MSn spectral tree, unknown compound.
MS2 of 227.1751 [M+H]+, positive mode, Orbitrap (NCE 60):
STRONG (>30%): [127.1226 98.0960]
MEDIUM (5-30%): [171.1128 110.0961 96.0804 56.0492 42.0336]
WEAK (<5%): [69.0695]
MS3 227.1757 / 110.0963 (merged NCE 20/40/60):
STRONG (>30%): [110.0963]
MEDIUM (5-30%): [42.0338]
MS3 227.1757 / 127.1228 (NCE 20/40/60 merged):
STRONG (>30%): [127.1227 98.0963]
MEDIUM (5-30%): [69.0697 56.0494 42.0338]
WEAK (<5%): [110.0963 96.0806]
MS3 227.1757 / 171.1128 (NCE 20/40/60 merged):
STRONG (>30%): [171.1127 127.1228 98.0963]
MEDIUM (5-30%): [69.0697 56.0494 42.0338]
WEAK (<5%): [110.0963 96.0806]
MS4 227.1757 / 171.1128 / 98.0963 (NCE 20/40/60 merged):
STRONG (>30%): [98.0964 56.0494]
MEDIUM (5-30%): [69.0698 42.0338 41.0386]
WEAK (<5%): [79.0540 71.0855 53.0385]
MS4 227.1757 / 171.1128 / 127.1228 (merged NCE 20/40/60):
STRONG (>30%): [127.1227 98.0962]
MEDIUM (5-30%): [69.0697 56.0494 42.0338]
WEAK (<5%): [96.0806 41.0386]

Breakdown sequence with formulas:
C12H23N2O2+, minus C5H11NO2 gives C7H12N+
C12H23N2O2+, minus C5H8O2 gives C7H15N2+
C12H23N2O2+, minus C4H8 gives C8H15N2O2+, minus C2H3NO2 gives C6H12N+
C12H23N2O2+, minus C4H8 gives C8H15N2O2+, minus CO2 gives C7H15N2+
Formula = C12H22N2O2
Smiles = CC(C)(C)OC(=O)N1CC2(CCNCC2)C1
